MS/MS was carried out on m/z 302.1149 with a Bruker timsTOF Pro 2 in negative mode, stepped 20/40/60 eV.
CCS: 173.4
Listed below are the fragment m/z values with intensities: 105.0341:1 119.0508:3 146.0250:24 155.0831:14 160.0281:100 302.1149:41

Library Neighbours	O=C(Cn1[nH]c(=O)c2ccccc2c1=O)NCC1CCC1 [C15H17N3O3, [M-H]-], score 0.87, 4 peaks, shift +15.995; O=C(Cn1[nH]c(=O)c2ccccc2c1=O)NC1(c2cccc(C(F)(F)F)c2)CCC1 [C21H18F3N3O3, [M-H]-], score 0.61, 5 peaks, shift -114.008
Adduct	[M-H]-
Neutral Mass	303.1219
Formula	C15H17N3O4
Fragments	160.0281 C8H4N2O2-, 146.0250 C8H4NO2-
Smiles	O=C(Cn1[nH]c(=O)c2ccccc2c1=O)NCC1CCOC1
